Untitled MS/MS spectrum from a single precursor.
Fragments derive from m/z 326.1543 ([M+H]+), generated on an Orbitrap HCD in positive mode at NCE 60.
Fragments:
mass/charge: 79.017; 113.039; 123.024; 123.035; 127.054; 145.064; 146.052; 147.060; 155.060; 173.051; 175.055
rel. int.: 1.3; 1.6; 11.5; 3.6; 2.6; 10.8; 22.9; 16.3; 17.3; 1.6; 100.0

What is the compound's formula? C20H20FNO2. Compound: 2-({[5-(4-fluorophenyl)-2-furyl]methyl}amino)-1-phenyl-1-propanol. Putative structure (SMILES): CC(NCc1ccc(-c2ccc(F)cc2)o1)C(O)c1ccccc1.
